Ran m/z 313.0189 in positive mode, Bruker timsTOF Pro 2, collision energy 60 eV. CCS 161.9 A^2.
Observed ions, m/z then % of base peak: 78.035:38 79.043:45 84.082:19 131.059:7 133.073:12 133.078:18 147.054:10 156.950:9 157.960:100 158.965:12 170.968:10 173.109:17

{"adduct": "[M+H]+", "formula": "C12H13BrN2O3", "smiles": "O=C(O)C1CCCCN1C(=O)c1ccncc1Br"}
